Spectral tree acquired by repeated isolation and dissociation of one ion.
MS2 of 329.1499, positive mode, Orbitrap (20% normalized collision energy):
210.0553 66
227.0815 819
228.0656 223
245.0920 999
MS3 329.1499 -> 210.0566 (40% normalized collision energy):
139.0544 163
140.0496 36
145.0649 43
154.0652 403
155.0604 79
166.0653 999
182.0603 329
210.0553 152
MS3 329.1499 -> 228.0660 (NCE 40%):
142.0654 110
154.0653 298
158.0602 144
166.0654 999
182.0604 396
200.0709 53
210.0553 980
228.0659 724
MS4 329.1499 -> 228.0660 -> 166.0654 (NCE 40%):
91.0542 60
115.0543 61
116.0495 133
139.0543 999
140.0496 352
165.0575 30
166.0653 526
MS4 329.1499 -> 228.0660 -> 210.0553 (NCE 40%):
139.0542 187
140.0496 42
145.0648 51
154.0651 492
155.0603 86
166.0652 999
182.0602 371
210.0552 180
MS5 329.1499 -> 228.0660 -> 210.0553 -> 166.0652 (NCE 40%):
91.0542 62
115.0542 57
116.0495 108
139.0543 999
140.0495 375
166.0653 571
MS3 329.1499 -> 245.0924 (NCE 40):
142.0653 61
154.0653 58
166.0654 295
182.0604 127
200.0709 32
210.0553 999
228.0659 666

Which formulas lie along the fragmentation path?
C18H21N2O4+ -(C5H13NO2)-> C13H8NO2+
C18H21N2O4+ -(C5H11NO)-> C13H10NO3+ -(CH2O3)-> C12H8N+
C18H21N2O4+ -(C5H11NO)-> C13H10NO3+ -(H2O)-> C13H8NO2+ -(CO2)-> C12H8N+
C18H21N2O4+ -(C5H8O)-> C13H13N2O3+
Q: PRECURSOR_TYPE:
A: [M+H]+
Q: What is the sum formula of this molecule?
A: C18H20N2O4
Q: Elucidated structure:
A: CC(C)CC(=O)n1cc(C(N)=O)c(=O)cc1C(O)c1ccccc1
